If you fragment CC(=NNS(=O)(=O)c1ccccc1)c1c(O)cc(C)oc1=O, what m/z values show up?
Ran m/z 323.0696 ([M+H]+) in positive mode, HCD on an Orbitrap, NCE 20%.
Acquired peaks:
323.0695 500
265.0278 49
239.0485 999
182.0686 545
181.0608 198
166.0498 699
165.0659 219
165.0420 90
153.0545 167
141.0006 114
140.0580 50
125.0345 35
123.0552 38
69.0334 73
